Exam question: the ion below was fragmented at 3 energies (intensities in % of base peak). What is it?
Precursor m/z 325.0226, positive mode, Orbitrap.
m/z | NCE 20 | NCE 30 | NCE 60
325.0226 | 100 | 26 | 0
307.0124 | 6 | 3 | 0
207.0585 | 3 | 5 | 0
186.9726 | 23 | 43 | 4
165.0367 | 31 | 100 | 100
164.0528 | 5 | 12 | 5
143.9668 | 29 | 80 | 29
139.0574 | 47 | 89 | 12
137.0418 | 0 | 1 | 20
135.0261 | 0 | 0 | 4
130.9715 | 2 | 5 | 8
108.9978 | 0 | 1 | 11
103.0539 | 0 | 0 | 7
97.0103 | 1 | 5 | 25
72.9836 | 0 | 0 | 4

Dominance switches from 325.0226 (C14H14ClN2OS2+) to 165.0367 (C9H9OS+) across the collision energy range.
1. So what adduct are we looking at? [M+H]+
2. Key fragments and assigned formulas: 186.9726 C6H4ClN2OS+, 165.0367 C9H9OS+, 164.0528 C9H10NS+, 143.9668 C5H3ClNS+, 139.0574 C8H11S+, 137.0418 C8H9S+, 108.9978 C5H3NS+, 97.0103 C5H5S+
3. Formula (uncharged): C14H13ClN2OS2
4. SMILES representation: O=C(NN=Cc1ccc(Cl)s1)c1csc2c1CCCC2
